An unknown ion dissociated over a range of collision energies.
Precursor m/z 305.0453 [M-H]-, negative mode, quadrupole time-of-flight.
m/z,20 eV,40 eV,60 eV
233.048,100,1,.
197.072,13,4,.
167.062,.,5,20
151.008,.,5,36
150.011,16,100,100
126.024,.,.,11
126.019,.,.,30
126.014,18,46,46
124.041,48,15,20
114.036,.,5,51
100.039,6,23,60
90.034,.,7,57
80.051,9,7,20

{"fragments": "126.019 C5H4NO3-; 100.039 C4H6NO2-", "formula": "C13H11ClN4O3", "smiles": "O=C(NC1(C(=O)O)CC1)c1cn(-c2ccccc2Cl)nn1"}
